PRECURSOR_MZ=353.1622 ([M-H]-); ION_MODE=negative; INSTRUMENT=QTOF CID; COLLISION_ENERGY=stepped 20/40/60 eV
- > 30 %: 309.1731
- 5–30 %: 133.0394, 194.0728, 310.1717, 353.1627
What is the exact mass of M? 354.1692. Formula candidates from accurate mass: C19H22N4O3 (+0.8 ppm), C18H26O7 (+4.6 ppm), C15H30O7S (-4.9 ppm), C17H21F3N4O (+7.7 ppm), C16H32Cl2N2S (+8.9 ppm); 53 CHNOPSFCl formulas within 10 ppm. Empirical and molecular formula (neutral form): C19H22N4O3. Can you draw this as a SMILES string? CN1CCC(Nc2ccccc2NC(=O)c2ccc(C(=O)O)nc2)CC1.
